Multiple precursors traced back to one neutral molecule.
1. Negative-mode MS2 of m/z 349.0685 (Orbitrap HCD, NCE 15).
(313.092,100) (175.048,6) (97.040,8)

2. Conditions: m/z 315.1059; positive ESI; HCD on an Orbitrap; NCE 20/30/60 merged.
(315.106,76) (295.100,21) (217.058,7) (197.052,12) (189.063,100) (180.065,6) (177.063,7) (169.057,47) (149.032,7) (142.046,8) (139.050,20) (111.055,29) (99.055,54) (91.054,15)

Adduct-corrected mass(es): 314.0991 from 349.0685 as [M+Cl]-; 314.0986 from 315.1059 as [M+H]+.
1. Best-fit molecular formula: C13H13F3N4O2
2. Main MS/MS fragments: from the [M+H]+ precursor, 295.100 C13H13F2N4O2+, 189.063 C8H8F3N2+, 169.057 C8H7F2N2+, 111.055 C5H7N2O+, 99.055 C4H7N2O+
3. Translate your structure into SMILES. Cc1cc(NC(=O)Cn2nc(C(F)(F)F)cc2C2CC2)no1
